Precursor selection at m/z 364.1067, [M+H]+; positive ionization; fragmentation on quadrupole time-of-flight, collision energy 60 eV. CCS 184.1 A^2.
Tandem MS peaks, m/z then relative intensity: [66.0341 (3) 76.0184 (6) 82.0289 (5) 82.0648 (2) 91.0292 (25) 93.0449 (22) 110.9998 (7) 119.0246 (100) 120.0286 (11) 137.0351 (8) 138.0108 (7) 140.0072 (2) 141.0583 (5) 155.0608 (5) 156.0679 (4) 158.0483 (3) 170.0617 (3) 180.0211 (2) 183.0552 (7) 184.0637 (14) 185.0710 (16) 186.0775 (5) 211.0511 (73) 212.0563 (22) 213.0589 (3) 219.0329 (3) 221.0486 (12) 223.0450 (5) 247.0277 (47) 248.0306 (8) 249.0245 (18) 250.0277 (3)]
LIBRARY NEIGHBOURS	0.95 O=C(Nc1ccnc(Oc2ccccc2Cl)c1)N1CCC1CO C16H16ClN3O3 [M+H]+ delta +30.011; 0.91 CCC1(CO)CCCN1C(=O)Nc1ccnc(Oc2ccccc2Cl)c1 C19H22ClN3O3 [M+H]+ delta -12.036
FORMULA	C17H18ClN3O4
SMILES	O=C(Nc1ccnc(Oc2ccccc2Cl)c1)N1CC(O)CC1CO
